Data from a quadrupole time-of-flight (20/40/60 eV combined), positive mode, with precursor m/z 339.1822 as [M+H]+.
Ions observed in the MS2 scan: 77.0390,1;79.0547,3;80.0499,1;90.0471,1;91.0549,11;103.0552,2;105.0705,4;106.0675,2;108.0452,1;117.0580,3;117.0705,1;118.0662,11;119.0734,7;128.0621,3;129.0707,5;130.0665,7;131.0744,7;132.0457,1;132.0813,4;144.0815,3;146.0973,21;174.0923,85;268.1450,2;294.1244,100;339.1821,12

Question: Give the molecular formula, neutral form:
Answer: C19H22N4O2
Question: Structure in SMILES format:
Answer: CCNC(=O)c1ccc(NCc2cccc(N3CCCC3=O)c2)nc1
